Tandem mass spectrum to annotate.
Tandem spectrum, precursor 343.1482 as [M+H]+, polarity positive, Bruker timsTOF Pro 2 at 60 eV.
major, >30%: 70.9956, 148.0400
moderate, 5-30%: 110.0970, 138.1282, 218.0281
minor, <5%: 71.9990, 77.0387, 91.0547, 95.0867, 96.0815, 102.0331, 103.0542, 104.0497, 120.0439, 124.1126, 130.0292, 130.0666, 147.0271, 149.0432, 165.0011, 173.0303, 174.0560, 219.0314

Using [M+H]+, the arithmetic 343.1482 - 1.0073 gives 342.1409 Da for M.
Even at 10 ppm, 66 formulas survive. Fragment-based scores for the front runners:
C16H23FN2O3S -1.2 ppm, 84%
C19H22N2O2S +2.1 ppm, 93%
C11H18N8O5 +2.7 ppm, 72%
C16H20F2N2O4 +5.3 ppm, 60%
Fragment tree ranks C19H22N2O2S first (+2.1 ppm, RDBE 10).
Peak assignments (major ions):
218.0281 C11H8NO2S+, loss of C8H15N
138.1282 C9H16N+, loss of C10H7NO2S
110.0970 C7H12N+, loss of C12H11NO2S
Fragment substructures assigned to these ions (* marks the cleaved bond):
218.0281 *Cc1csc(-c2ccc(C(=O)O)cc2)n1
138.1282 *CN1CCCC2(CC1)CC2
Result: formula C19H22N2O2S, SMILES O=C(O)c1ccc(-c2nc(CN3CCCC4(CC3)CC4)cs2)cc1
